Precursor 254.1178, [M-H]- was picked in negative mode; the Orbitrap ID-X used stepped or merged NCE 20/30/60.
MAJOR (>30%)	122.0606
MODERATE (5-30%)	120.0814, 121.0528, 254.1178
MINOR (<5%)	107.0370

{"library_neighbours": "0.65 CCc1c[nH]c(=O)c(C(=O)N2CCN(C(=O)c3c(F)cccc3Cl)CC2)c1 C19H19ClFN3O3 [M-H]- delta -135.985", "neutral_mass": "255.1259", "candidate_formulas": "C8H21N3O4S (-0.8 ppm), C9H14FN7O (+2.7 ppm), C16H17NO2 (-3.3 ppm), C7H19FN5O2P (-3.8 ppm), C8H19ClFN5O (-4.5 ppm); 9 CHNOPSFCl formulas within 5 ppm", "formula": "C16H17NO2", "fragments": "122.0606 C7H8NO-; 121.0528 C7H7NO-; 120.0814 C8H10N-", "groups": "amide, phenol, benzene ring", "smiles": "Cc1ccc(O)c(NC(=O)CCc2ccccc2)c1", "name": "N-(2-hydroxy-5-methylphenyl)-3-phenylpropanamide"}
